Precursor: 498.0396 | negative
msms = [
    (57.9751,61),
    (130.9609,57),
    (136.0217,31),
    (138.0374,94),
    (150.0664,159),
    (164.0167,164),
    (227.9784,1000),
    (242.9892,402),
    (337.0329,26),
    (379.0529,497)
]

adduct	[M-H]-
neutral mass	499.0476
formula	C18H21N5O4S4
fragments	242.9892 C8H7N2O3S2-; 227.9784 C8H6NO3S2-; 164.0167 C8H6NOS-; 138.0374 C7H8NS-; 57.9751 CNS-
smiles	CCSc1nnc(NC(=O)C2CCN(S(=O)(=O)c3ccc4c(c3)sc(=O)n4C)CC2)s1
instrument	Orbitrap ID-X
collision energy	NCE 60
